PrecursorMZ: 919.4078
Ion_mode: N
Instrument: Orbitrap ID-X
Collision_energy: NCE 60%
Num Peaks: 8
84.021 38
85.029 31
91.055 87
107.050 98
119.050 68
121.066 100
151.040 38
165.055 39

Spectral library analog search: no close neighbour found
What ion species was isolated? [M-H]-
Which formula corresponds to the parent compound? C50H64O16
Write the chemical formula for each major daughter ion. 165.055 C9H9O3-, 121.066 C8H9O-, 119.050 C8H7O-, 91.055 C7H7-
Is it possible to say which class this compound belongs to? Macrolides and analogues
Present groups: carboxylic acid, ester, lactone, alcohol, methoxy, benzene ring
Chemical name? Deschlorothricin
What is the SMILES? COc1cccc(C)c1C(=O)OC1CC(OC2C(O)CC(OC3CCCC4C3C=CC3CCCCC=CC5C=C(C(=O)O)C(C)CC56OC(=O)C(=C6O)OC(=O)C34C)OC2C)OC(C)C1O
